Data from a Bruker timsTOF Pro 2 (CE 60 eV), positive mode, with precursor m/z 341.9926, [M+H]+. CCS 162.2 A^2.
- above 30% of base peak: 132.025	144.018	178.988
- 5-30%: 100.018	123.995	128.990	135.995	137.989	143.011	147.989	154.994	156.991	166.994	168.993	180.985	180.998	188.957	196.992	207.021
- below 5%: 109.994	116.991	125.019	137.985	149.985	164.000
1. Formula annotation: C10H7ClF3N3O3S
2. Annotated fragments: 178.988 C7H3ClF3+; 143.011 C7H2F3+; 125.019 C7H3F2+
3. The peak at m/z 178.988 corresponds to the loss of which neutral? C3H5N3O3S
4. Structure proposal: n1c(NS(=O)(=O)c2ccc(Cl)cc2C(F)(F)F)noc1C
